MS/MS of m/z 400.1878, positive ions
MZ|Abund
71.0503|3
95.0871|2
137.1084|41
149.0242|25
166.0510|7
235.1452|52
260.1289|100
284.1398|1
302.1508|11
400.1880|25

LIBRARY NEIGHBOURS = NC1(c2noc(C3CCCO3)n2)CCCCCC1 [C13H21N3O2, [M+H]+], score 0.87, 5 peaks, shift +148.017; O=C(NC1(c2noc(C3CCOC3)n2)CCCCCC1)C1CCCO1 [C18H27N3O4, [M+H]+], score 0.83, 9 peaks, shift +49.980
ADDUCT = [M+H]+
FORMULA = C21H25N3O5
SMILES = C1CCC(c2nc(C3(NC(=O)c4cccc(C(=O)O)c4)CCCCCC3)no2)O1
INSTRUMENT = Bruker timsTOF Pro 2
COLLISION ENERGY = 20 eV
CCS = 198.6
